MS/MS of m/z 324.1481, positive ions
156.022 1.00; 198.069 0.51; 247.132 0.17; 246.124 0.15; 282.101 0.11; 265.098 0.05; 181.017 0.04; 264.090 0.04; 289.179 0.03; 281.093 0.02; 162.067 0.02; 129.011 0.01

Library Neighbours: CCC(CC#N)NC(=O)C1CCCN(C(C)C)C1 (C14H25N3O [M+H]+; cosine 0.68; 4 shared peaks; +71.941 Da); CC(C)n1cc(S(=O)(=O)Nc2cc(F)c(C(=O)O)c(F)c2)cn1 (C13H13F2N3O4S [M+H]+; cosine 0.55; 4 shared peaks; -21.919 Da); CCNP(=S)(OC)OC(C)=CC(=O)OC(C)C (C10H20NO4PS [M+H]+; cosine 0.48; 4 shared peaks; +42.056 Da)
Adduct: [M+H]+
Candidate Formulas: C11H19F2N5O4 (+1.0 ppm), C16H22ClN3O2 (+2.4 ppm), C15H22N3O3P (+2.9 ppm), C22H17N3 (-4.4 ppm), C19H18FN3O (-7.9 ppm); 35 CHNOPSFCl formulas within 10 ppm
Formula: C16H22ClN3O2
Smiles: CC(C)Oc1c(Cl)cccc1NCc1noc(C(C)(C)C)n1
Instrument: Bruker timsTOF Pro 2
Collision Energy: 20 eV
Ccs: 180.4
